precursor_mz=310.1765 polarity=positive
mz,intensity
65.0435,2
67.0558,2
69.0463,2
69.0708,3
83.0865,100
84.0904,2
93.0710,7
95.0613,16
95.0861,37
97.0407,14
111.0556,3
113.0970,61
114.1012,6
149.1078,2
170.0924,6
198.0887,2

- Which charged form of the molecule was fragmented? [M+H]+
- Elemental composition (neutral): C15H23N3O4
- For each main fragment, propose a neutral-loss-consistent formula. 170.0924 C7H12N3O2+, 113.0970 C7H13O+, 97.0407 C4H5N2O+, 95.0861 C7H11+, 95.0613 C5H7N2+, 93.0710 C7H9+, 83.0865 C6H11+
- Equivalents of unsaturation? 6
- Annotated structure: CC(C)C1CCOC1C(=O)N1CC(OCc2nc(C)no2)C1
- Known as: 3-methyl-5-[({1-[(2R,3R)-3-(propan-2-yl)oxolane-2-carbonyl]azetidin-3-yl}oxy)methyl]-1,2,4-oxadiazole
- MS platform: Bruker timsTOF Pro 2
- CE: 40 eV
- Collision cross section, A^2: 172.7
